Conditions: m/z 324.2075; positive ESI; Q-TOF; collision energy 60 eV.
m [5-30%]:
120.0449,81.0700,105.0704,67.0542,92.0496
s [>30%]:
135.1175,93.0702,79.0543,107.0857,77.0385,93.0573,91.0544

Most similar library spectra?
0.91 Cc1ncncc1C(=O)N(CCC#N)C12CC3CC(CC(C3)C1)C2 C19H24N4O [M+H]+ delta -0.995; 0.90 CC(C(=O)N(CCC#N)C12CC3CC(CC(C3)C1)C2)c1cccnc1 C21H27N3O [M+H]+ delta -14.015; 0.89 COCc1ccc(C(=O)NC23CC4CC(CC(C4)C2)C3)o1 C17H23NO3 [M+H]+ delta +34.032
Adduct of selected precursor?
[M+H]+
Chemical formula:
C20H25N3O
Main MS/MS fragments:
135.1175 C10H15+; 107.0857 C8H11+; 93.0702 C7H9+; 79.0543 C6H7+; 77.0385 C6H5+
Report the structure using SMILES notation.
N#CCCN(C(=O)Cc1cccnc1)C12CC3CC(CC(C3)C1)C2
